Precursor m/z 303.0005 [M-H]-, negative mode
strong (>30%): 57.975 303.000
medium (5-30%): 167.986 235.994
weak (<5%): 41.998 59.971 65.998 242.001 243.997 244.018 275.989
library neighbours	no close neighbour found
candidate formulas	C8H13FO7S2 (-2.9 ppm), C12H8N4O2S2 (-3.6 ppm), C12H14ClO3PS (-4.0 ppm), C9H10Cl2N6S (+4.3 ppm), C10H2F2N8S (-4.4 ppm); 37 CHNOPSFCl formulas within 5 ppm
formula	C12H8N4O2S2
fragments	275.989 C11H6N3O2S2-; 235.994 C9H6N3OS2-; 167.986 C5H2N3O2S-; 65.998 C3NO-
neutral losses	CHN (hydrogen cyanide) to 275.989
smiles	N#CC1C(=O)Nc2[nH]c(=S)[nH]c(=O)c2C1c1cccs1
instrument	Orbitrap ID-X
collision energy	stepped or merged NCE 20/30/60
